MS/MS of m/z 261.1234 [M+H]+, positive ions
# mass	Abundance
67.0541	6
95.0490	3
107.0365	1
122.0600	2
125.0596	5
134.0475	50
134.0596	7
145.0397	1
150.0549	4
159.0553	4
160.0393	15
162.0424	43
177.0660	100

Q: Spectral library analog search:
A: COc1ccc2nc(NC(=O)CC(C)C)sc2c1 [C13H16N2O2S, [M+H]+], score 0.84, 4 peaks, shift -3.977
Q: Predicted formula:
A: C14H16N2O3
Q: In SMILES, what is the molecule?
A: COc1ccc2c(=O)n(CC3(O)CCC3)cnc2c1
Q: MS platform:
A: Orbitrap ID-X
Q: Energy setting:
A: NCE 60%
